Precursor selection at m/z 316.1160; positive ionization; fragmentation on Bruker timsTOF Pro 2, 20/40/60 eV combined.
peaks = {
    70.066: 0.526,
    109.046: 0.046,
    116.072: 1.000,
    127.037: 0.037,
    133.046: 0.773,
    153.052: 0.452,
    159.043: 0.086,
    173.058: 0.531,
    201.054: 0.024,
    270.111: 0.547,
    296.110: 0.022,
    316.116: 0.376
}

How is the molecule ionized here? [M+H]+. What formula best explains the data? C15H16F3NO3. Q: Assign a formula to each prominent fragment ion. 270.111 C14H15F3NO+; 173.058 C9H8F3+; 116.072 C5H10NO2+. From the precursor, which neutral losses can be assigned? CH2O2 (formic acid (or H2O + CO)) to 270.111. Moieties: carboxylic acid, amide, benzene ring, pyrrolidine, trifluoromethyl. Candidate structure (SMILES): O=C(O)C1CCCN1C(=O)CCc1ccc(C(F)(F)F)cc1.
